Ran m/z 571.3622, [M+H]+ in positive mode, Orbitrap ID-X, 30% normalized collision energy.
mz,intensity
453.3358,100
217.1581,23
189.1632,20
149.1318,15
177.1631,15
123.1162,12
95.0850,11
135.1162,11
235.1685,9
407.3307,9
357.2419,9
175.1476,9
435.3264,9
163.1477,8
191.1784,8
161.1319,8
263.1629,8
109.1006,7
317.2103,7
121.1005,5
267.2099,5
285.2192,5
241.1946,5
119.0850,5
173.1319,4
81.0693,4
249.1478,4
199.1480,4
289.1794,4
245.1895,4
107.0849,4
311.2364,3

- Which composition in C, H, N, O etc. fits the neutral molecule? C34H50O7
- Which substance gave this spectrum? carbenoxolone
- What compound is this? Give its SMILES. CC1(C(=O)O)CCC2(C)CCC3(C)C(=CC(=O)C4C5(C)CCC(OC(=O)CCC(=O)O)C(C)(C)C5CCC43C)C2C1
